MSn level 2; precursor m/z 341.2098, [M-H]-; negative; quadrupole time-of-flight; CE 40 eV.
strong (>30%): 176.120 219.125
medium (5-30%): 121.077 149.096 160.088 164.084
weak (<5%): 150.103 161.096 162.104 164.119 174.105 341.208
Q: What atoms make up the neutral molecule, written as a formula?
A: C18H26N6O
Q: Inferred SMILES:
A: CCc1nnc(C)cc1C(=O)N1CCCCC1c1n[nH]c(C(C)C)n1
